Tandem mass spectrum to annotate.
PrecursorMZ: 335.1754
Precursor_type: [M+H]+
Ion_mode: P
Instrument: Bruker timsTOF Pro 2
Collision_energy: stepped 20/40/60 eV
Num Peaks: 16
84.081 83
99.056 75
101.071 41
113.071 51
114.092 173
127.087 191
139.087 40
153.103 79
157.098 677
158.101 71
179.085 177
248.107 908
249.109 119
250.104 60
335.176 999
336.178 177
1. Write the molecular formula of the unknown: C13H26N4O4S
2. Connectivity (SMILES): N(CCN1CCOCC1)C(=O)N1CCCC(NS(C)(=O)=O)C1
